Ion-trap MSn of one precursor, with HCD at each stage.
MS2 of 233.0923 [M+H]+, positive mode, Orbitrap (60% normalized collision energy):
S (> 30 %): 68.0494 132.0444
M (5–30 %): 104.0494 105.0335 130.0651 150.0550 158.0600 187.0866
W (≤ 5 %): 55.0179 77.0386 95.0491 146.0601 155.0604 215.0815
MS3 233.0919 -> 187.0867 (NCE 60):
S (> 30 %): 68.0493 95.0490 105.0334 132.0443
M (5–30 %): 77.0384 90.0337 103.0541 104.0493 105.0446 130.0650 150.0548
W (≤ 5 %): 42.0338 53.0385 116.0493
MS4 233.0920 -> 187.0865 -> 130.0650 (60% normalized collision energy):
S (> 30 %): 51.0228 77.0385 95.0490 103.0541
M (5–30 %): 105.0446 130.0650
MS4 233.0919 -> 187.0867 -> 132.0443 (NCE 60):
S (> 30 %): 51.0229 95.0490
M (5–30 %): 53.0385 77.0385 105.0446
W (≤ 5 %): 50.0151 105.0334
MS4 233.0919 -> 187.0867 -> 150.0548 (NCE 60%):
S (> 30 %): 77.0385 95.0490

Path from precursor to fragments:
C12H13N2O3+ -(CH2O2)-> C11H11N2O+ -(C2H3NO)-> C9H8N+
C12H13N2O3+ -(CH2O2)-> C11H11N2O+ -(C3H5N)-> C8H6NO+
Formula: C12H12N2O3
Smiles: Cn1c(CCC(=O)O)nc2ccccc2c1=O
